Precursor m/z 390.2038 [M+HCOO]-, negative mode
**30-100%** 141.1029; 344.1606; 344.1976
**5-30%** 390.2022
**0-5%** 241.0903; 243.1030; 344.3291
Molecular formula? C19H27N3O3. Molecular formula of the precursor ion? C20H28N3O5-. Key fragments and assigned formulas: 344.1976 C19H26N3O3-; 141.1029 C7H13N2O-. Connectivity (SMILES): COc1cccc(C2CC(NC(=O)N3CCC(NC(C)=O)CC3)C2)c1. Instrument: Bruker timsTOF Pro 2. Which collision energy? 20 eV. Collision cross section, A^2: 280.9.
